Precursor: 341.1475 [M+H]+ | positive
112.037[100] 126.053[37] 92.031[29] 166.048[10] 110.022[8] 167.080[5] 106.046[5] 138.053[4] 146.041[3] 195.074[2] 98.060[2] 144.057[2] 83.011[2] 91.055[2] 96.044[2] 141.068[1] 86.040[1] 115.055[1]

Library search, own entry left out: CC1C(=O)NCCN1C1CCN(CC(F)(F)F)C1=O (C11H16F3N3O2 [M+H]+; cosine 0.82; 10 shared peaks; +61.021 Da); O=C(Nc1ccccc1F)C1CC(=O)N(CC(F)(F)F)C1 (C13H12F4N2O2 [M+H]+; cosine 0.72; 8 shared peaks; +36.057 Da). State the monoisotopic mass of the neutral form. 340.1399. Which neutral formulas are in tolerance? C17H19F3N2O2 (+1.1 ppm), C12H17FN8O3 (-1.6 ppm), C13H26FN2O3PS (+4.8 ppm), C15H27ClFO3P (+9.4 ppm); 62 CHNOPSFCl formulas within 10 ppm. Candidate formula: C17H19F3N2O2. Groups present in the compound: lactam, phenol, tertiary amine, benzene ring, trifluoromethyl. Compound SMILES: FC(F)(F)CN1CCC(N2CC=C(c3ccc(O)cc3)CC2)C1=O. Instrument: Bruker timsTOF Pro 2. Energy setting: 60 eV. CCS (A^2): 180.3.
